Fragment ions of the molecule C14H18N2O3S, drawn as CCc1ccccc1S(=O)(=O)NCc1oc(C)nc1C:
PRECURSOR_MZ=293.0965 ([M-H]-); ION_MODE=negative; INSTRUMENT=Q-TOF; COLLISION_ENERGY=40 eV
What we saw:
mz 96.0462 abund 0.45 = C5H6NO- | mz 97.0440 abund 0.07 | mz 121.0470 abund 0.07 | mz 141.0004 abund 0.07 = C6H5O2S- | mz 169.0304 abund 0.10 | mz 169.0329 abund 0.14 = C8H9O2S- | mz 184.0436 abund 1.00 = C8H10NO2S-
Ion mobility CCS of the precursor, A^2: 166.9
